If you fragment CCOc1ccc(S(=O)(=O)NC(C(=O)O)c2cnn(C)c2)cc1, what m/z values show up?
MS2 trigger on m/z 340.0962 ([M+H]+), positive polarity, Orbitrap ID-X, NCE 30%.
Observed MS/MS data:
+++ (over 30%): [139.0500 [C6H7N2O2+] 110.0710 [C5H8N3+]]
++ (5 to 30%): [96.0553 [C4H6N3+] 111.0550 [C5H7N2O+] 83.0600 [C4H7N2+] 185.0268 [C8H9O3S+] 111.0788 [C5H9N3+] 94.0522 [C5H6N2+]]
+ (up to 5%): [68.0491 67.0413 149.0708 137.0595]
